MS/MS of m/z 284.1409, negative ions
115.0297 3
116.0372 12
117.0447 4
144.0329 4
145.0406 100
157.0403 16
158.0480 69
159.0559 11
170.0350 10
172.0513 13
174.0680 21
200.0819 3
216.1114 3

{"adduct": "[M-H]-", "formula": "C16H19N3O2", "fragments": "174.0680 C9H8N3O-, 172.0513 C9H6N3O-, 158.0480 C9H6N2O-, 157.0403 C9H5N2O-, 145.0406 C8H5N2O-", "groups": "amide, benzene ring, pyrimidine", "smiles": "CC(C)N(Cc1nc2ccccc2c(=O)[nH]1)C(=O)C1CC1", "instrument": "Bruker timsTOF Pro 2", "collision_energy": "60 eV", "ccs": "170.0"}
